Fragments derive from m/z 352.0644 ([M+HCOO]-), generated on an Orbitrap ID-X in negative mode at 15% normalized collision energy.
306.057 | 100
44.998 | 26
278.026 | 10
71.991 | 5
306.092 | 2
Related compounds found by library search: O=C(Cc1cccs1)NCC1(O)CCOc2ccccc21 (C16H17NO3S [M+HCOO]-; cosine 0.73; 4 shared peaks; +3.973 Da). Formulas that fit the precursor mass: C13H14ClN5S (+1.1 ppm), C8H19FNO6PS (+2.4 ppm), C7H18FN3O5S2 (-3.2 ppm), C13H16F3NS2 (-4.7 ppm); 29 CHNOPSFCl formulas within 5 ppm. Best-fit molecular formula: C13H14ClN5S. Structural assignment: CCn1c(CNc2ccc(Cl)cc2)nnc1SCC#N.
